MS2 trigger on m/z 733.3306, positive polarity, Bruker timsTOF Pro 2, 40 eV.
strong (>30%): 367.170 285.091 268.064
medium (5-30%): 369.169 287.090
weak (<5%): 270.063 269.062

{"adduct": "[2M+H]+", "formula": "C18H26N2O4S", "fragments": "268.064 C12H14NO4S+", "smiles": "O=C(COc1ccc(S(=O)(=O)NC2CCCCC2)cc1)N1CCCC1"}
